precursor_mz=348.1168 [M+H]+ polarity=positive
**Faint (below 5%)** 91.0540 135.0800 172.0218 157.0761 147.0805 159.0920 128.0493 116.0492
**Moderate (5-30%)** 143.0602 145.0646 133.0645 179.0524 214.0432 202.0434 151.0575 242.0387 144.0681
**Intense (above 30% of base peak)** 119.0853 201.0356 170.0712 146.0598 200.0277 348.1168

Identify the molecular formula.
C20H17N3OS
Major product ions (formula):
214.0432 C11H8N3S+; 202.0434 C10H8N3S+; 200.0277 C10H6N3S+; 179.0524 C10H11OS+; 170.0712 C10H8N3+; 145.0646 C10H9O+; 133.0645 C9H9O+; 119.0853 C9H11+
Give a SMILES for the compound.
c1c(C(=O)CSc2nnc3ccc4ccccc4n23)ccc(C)c1C
MS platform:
Orbitrap ID-X
Which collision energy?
NCE 45
